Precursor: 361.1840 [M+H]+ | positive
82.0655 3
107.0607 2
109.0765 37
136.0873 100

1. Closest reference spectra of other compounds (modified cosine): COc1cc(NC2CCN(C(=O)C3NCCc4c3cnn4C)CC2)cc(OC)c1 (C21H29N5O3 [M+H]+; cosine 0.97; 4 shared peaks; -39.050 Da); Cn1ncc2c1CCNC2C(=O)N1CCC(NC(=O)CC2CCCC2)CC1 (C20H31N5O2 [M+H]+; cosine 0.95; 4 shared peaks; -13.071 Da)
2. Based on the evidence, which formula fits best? C19H22F2N4O
3. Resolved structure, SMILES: Cn1ncc2c1CCNC2C(=O)N1CCC(c2ccc(F)cc2F)CC1
4. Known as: 4-(2,4-difluorophenyl)-1-{1-methyl-1H,4H,5H,6H,7H-pyrazolo[4,3-c]pyridine-4-carbonyl}piperidine
5. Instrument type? Bruker timsTOF Pro 2
6. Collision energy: 60 eV
7. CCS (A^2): 190.9
